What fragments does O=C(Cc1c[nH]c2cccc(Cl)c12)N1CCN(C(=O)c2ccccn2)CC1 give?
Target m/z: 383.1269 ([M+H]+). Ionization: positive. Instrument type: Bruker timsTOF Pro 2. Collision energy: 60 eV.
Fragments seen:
high, >30%: [164.0268 [C9H7ClN+]]
mid, 5-30%: [78.0345 [C5H4N+]	105.0453 [C6H5N2+]	106.0293 [C6H4NO+]	128.0500 [C9H6N+]	129.0577 [C9H7N+]	149.0712 [C8H9N2O+]]
low, <5%: [101.0392 [C8H5+]	102.0469	174.1030 [C10H12N3+]	175.0875 [C10H11N2O+]]
Collision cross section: 180.8
